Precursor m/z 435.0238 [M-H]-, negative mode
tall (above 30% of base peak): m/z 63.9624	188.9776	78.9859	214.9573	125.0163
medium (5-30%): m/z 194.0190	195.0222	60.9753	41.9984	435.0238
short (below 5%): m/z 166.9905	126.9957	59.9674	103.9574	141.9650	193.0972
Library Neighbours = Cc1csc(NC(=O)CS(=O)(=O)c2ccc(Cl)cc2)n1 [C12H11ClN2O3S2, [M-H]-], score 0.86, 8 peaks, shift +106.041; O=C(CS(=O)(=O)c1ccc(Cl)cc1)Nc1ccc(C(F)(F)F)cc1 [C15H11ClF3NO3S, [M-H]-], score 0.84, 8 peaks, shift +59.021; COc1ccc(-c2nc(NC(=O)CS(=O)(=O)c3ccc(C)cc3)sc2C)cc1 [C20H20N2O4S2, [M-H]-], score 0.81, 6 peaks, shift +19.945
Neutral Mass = 436.0318
Formula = C19H17ClN2O4S2
Diagnostic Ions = 41.9984 = cyanate
Smiles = CCOc1ccc(-c2csc(NC(=O)CS(=O)(=O)c3ccc(Cl)cc3)n2)cc1
Instrument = Orbitrap ID-X, MSn scans merged into one pseudo-MS2
Collision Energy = stepped or merged NCE 20/30/40/60
